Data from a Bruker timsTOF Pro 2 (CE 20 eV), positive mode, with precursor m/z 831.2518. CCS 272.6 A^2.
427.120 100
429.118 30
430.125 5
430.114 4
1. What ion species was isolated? [2M+Na]+
2. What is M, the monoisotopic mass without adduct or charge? 404.1303
3. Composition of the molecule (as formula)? C21H22ClFN2O3
4. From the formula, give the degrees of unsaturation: 11
